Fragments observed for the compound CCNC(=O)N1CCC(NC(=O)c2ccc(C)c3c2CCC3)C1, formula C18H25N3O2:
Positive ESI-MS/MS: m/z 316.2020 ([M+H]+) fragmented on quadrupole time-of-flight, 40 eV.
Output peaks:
dominant (>30%):
159.0812	131.0862
intermediate (5-30%):
271.1451	91.0549
minor (<5%):
158.0970	129.0705	116.0625	115.0549
